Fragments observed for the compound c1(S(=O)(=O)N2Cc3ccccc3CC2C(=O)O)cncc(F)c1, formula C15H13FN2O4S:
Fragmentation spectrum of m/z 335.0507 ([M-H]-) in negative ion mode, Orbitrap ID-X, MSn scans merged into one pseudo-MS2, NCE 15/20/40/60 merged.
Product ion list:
```
335.050 [3]
159.987 [20]
96.025 [100]
76.019 [40]
69.015 [4]
50.003 [37]
49.008 [16]
```
